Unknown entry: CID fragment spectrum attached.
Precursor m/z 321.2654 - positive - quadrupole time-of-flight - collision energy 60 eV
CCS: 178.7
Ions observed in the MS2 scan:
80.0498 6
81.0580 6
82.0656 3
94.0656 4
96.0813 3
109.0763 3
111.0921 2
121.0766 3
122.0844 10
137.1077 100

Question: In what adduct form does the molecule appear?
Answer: [M+H]+
Question: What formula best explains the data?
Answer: C18H32N4O
Question: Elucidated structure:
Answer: Cc1nn(C)c(C)c1C(C)C(=O)N1CCN(CCC(C)C)CC1
